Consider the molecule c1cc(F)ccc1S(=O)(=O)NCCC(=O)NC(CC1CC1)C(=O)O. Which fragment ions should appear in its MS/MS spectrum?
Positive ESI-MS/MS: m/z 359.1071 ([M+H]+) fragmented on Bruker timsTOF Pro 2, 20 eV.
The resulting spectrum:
data:
  84.0818: 607  # C5H10N+
  113.0599: 46  # C6H9O2+
  130.0873: 369  # C6H12NO2+
  158.9917: 147  # C6H4FO2S+
  188.0186: 999  # C7H7FNO2S+
  230.0290: 93  # C9H9FNO3S+
  313.1026: 983  # C14H18FN2O3S+
  359.1087: 223  # C15H20FN2O5S+
CCS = 180.9
